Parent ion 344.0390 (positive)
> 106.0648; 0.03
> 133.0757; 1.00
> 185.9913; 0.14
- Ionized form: [M+H]+
- What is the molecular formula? C16H14BrN3O
- From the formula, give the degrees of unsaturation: 11
- Resolved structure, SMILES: Cc1cc(Br)ccc1NC(=O)Nc1c[nH]c2ccccc12
- Which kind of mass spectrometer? Orbitrap ID-X
- Which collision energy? 30% (normalized)
